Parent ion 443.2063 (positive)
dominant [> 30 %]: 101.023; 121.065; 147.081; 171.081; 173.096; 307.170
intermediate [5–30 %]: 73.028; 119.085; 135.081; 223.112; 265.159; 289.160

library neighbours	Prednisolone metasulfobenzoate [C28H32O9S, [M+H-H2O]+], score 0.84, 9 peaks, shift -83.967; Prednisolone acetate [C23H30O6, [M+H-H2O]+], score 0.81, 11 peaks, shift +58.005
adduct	[M+H-H2O]+
formula	C25H32O8
smiles	CC12C=CC(=O)C=C1CCC1C2C(O)CC2(C)C1CCC2(O)C(=O)COC(=O)CCC(=O)O
name	Prednisolone hemisuccinate
instrument	Orbitrap ID-X
collision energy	NCE 20/30/60 merged
